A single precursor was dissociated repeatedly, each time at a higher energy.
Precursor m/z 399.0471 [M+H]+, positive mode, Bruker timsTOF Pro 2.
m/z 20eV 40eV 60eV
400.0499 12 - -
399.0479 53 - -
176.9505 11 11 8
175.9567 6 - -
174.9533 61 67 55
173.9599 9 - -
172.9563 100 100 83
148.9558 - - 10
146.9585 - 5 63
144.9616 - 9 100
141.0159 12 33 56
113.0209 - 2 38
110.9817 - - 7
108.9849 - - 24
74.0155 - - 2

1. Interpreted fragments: 141.0159 C7H3F2O+; 113.0209 C6H3F2+
2. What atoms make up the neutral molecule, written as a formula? C18H14Cl2F2N2O2
3. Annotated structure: O=C(c1cc(F)ccc1F)N1CCN(C(=O)c2cccc(Cl)c2Cl)CC1
